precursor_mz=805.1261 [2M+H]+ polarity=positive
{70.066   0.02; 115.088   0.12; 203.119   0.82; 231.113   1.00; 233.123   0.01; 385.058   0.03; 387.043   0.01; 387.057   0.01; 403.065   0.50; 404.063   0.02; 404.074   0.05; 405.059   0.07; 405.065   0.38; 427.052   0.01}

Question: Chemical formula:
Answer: C19H19BrN2O3
Question: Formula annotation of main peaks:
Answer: 403.065 C19H20BrN2O3+; 231.113 C13H15N2O2+; 203.119 C12H15N2O+; 115.088 C5H11N2O+
Question: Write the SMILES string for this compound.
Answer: O=C1NCCCC1NC(=O)C(Oc1ccc(Br)cc1)c1ccccc1
Question: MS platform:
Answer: Bruker timsTOF Pro 2
Question: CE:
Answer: stepped 20/40/60 eV
Question: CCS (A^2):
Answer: 271.7
